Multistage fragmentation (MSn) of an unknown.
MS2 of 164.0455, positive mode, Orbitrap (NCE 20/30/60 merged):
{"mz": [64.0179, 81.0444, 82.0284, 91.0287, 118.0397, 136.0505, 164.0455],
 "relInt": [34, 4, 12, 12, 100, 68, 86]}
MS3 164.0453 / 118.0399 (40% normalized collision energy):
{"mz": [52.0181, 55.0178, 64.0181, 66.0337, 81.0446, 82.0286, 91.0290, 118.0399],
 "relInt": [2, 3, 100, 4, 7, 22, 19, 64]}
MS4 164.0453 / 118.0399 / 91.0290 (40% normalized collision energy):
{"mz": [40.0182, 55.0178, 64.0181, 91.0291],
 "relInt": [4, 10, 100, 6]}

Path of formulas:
C7H6N3O2+, minus CH2O2 gives C6H4N3+, minus CHN gives C5H3N2+
ADDUCT: [M+H]+
FORMULA: C7H5N3O2
NAME: 7H-PYRROLO[2,3-D]PYRIMIDINE-4-CARBOXYLIC ACID
SMILES: c1c[nH]c2ncnc(C(=O)O)c12
